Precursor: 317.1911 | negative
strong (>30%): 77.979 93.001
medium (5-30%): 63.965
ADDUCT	[M-H]-
FORMULA	C15H30N2O3S
SMILES	CC(C)CCC1CCCCN1C(=O)NC(C)CS(C)(=O)=O
NAME	N-(1-methanesulfonylpropan-2-yl)-2-(3-methylbutyl)piperidine-1-carboxamide
INSTRUMENT	Bruker timsTOF Pro 2
COLLISION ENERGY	60 eV
CCS	179.7
